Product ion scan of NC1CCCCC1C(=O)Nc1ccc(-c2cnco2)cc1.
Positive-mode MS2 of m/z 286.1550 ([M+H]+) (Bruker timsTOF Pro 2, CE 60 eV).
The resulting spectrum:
	133.077=0.59 = C8H9N2+
	132.069=0.54 = C8H8N2+
	116.050=0.53 = C8H6N+
	106.066=1.00 = C7H8N+
	82.066=0.49 = C5H8N+
	81.070=0.40 = C6H9+
	79.055=0.34 = C6H7+
	77.039=0.46 = C6H5+
